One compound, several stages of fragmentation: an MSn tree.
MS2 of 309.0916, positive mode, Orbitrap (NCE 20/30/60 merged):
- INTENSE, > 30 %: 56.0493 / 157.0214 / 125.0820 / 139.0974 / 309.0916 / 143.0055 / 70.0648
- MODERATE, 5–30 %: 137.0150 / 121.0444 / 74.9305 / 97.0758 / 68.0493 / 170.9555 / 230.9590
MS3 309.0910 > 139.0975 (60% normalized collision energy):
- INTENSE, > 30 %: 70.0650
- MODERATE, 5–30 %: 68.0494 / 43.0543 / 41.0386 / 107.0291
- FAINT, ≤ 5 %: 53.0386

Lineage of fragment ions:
C14H15ClFN4O+ -(C8H4ClFO)-> C6H11N4+
1. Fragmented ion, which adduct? [M+H]+
2. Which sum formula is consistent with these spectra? C14H14ClFN4O
3. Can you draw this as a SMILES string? O=C(CCc1c(F)cccc1Cl)N1CC(n2ccnn2)C1
